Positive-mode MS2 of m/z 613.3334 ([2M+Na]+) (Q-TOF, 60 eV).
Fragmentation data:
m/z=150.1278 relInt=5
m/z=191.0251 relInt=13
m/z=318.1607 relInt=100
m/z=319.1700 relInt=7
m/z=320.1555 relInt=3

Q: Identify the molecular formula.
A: C15H25N3OS
Q: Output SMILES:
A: C(C)c1nc(CNC(=O)N(CC2CCC2)C(C)C)cs1
